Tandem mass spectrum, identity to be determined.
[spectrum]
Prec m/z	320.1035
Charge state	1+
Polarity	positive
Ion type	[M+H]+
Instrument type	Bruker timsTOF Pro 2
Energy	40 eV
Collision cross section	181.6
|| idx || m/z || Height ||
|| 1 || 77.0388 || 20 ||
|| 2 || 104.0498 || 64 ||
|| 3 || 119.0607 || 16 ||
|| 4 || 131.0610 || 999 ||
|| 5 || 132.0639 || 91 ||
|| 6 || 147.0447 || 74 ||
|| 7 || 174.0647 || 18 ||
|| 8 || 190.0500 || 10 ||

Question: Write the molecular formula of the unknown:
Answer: C18H13N3O3
Question: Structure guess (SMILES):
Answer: O=C(NCc1nc2ccccc2[nH]1)c1cc(=O)c2ccccc2o1
